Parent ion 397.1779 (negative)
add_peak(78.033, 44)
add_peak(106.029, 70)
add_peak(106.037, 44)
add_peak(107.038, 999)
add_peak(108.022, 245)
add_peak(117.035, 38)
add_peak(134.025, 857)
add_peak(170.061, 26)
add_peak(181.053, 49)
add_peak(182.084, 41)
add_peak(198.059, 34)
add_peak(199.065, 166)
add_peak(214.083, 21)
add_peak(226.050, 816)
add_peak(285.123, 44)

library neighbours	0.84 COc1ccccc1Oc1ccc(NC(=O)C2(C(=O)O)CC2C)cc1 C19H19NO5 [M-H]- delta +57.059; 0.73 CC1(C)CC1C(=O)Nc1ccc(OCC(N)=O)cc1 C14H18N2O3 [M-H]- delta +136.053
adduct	[M-H]-
candidate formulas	C15H23F5N6O (-0.4 ppm), C22H26N2O5 (+2.5 ppm), C22H27ClN4O (-5.4 ppm); 97 CHNOPSFCl formulas within 10 ppm
formula	C22H26N2O5
smiles	COc1ccccc1Oc1ccc(NC(=O)C(C)NC(=O)C2CCOCC2)cc1
instrument	Bruker timsTOF Pro 2
collision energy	60 eV
ccs	218.1
